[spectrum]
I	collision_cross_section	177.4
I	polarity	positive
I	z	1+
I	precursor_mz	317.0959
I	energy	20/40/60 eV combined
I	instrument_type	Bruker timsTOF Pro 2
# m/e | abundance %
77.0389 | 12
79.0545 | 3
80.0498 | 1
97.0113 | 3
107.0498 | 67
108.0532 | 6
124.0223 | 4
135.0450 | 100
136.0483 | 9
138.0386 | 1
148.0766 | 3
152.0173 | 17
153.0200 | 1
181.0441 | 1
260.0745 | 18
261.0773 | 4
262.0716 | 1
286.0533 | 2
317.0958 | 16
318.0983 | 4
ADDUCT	[M+H]+
FORMULA	C16H16N2O3S
SMILES	CN(Cc1ccc(C(=O)O)cc1)C(=O)c1csc(C2CC2)n1
